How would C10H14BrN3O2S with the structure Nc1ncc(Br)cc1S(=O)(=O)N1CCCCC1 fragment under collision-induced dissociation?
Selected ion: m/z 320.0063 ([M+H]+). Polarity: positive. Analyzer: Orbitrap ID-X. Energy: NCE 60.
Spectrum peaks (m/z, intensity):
strong (>30%): 84.0805 [C5H10N+]
medium (5-30%): 56.0492 [C3H6N+] 86.0961 [C5H12N+] 92.0366 [C5H4N2+] 94.0522 [C5H6N2+] 170.9553 [C5H4BrN2+]
weak (<5%): 67.0414 [C4H5N+] 70.0648 [C4H8N+] 83.0363 85.0883 [C5H11N+] 110.0472 173.9552 188.9659
